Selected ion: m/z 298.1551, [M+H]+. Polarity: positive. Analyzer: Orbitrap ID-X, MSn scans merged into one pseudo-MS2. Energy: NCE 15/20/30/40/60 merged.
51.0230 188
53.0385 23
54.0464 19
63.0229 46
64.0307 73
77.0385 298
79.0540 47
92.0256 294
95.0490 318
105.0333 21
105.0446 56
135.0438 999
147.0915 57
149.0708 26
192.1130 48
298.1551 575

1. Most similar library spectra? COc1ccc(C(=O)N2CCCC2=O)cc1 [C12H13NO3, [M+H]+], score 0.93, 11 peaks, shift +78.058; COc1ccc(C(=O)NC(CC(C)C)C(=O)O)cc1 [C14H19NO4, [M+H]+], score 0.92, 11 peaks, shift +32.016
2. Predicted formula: C17H19N3O2
3. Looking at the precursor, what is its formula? C17H20N3O2+
4. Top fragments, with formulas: 147.0915 C9H11N2+; 135.0438 C8H7O2+; 105.0446 C6H5N2+; 95.0490 C6H7O+; 92.0256 C6H4O+; 77.0385 C6H5+; 64.0307 C5H4+; 51.0230 C4H3+
5. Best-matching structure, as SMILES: COc1ccccc1C(=O)NC1CCN(c2ccccn2)C1
